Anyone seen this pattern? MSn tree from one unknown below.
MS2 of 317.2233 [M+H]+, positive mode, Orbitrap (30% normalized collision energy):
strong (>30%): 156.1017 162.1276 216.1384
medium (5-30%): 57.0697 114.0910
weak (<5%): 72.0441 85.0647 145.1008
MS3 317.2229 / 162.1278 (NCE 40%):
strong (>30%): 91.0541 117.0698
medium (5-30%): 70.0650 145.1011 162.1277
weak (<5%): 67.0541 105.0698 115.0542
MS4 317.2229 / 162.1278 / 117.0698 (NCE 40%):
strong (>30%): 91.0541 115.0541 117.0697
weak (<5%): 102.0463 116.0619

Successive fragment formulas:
C19H29N2O2+, minus C8H13NO2 gives C11H16N+, minus C2H7N gives C9H9+
- State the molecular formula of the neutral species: C19H28N2O2
- Structure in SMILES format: CC(C)(C)C(=O)NCCC(=O)N1CCCC1Cc1ccccc1
